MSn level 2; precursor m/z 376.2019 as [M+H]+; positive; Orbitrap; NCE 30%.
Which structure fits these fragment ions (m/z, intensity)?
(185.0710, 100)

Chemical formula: C23H25N3O2. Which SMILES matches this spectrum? Cc1ccn(-c2ccc(C(=O)N3CCC(COc4ccccc4)CC3)cc2)n1. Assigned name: 1-[4-(3-methyl-1H-pyrazol-1-yl)benzoyl]-4-(phenoxymethyl)piperidine.
